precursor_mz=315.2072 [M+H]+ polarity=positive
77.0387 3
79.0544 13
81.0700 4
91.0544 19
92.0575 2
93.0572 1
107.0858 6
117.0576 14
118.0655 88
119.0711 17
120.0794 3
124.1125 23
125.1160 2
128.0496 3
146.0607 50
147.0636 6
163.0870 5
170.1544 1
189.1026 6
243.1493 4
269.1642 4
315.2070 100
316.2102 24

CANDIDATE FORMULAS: C19H26N2O2 (+1.6 ppm), C17H31O3P (-3.7 ppm), C13H28F2N2O4 (-5.7 ppm), C17H25F3N2 (+9.4 ppm), C14H24F2N6 (-10.0 ppm); 18 CHNOPSFCl formulas within 10 ppm
FORMULA: C19H26N2O2
FRAGMENTS: 189.1026 C11H13N2O+, 146.0607 C9H8NO+, 124.1125 C8H14N+, 118.0655 C8H8N+, 117.0576 C8H7N+, 107.0858 C8H11+, 91.0544 C7H7+, 79.0544 C6H7+
GROUPS: amide; pyridine
SMILES: CCOC1CC(NC(=O)C2CC2c2cccnc2)C12CCCC2
INSTRUMENT: Bruker timsTOF Pro 2
COLLISION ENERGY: 20/40/60 eV combined
CCS: 192.8
